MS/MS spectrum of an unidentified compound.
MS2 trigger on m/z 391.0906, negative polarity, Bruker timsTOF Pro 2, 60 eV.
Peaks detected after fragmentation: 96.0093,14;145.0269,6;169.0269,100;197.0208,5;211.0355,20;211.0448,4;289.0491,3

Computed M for [M-H]-: 391.0906 + 1.0073 = 392.0979
formula_candidates=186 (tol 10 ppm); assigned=C19H15F3N2O4; error=-1.3 ppm; rdbe=12
Annotated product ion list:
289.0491 C16H8F3O2-, loss of C3H6N2O2
145.0269 C7H4F3-, loss of C12H10N2O4
96.0093 C4H2NO2-, loss of C15H12F3NO2
Suggested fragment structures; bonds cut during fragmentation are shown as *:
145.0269 *c1cccc(C(F)(F)F)c1
96.0093 *C1CC(=O)NC1=O
With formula C19H15F3N2O4, the structure that explains the spectrum is c1c(-c2ccc(C(=O)N(C3CC3)C3CC(=O)NC3=O)o2)cccc1C(F)(F)F.
